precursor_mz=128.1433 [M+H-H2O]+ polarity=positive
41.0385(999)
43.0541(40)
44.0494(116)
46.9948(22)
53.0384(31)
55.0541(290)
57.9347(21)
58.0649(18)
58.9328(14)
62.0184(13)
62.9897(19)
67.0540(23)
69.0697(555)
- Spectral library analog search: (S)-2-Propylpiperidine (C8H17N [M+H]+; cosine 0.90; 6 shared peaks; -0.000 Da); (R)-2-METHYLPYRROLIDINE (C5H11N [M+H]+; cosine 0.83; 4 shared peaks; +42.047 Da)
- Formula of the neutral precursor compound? C8H19NO
- Looking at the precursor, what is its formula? C8H18N+
- Formula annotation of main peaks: 69.0697 C5H9+, 55.0541 C4H7+, 41.0385 C3H5+
- Structure, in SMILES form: CC(N)CCCC(C)(C)O
- Instrument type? Orbitrap ID-X
- Collision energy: NCE 60%
